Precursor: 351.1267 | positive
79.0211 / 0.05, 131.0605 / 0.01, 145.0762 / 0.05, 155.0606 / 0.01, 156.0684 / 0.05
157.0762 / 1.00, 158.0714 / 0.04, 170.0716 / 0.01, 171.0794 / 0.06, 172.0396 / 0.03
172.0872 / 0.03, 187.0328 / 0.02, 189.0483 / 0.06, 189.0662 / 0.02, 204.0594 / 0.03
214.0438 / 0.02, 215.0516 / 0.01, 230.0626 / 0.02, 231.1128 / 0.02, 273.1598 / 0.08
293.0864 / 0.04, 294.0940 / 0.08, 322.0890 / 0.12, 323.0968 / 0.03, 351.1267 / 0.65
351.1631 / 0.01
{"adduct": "[M+H]+", "formula": "C19H18N4OS", "groups": "aniline nitrogen; benzene ring; pyridine; imidazole; thiazole", "smiles": "CCOc1ccc(Nc2nc(-c3c(C)nc4ccccn34)cs2)cc1", "instrument": "Orbitrap ID-X", "collision_energy": "NCE 20/60 merged"}
